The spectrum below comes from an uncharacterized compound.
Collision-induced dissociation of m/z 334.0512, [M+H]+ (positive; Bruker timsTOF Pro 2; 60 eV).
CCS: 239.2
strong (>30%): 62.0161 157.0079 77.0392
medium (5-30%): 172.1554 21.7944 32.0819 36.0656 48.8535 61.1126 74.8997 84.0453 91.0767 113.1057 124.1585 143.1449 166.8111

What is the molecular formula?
C13H16ClNO5S
Does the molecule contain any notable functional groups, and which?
carboxylic acid; methoxy; sulfonamide; benzene ring; aryl chloride
Can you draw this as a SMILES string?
C=C(C)CC(NS(=O)(=O)c1ccc(OC)cc1Cl)C(=O)O
